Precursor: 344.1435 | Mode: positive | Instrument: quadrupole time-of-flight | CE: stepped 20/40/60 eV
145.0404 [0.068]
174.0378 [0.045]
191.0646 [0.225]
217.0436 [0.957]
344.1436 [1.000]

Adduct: [M+H]+
Formula: C18H21N3O2S
Groups: amide, benzene ring, thiazole
Smiles: Cc1csc(-c2cccc(NC(=O)C(=O)NCC3CCCC3)c2)n1
Name: N-(cyclopentylmethyl)-N'-[3-(4-methyl-1,3-thiazol-2-yl)phenyl]ethanediamide
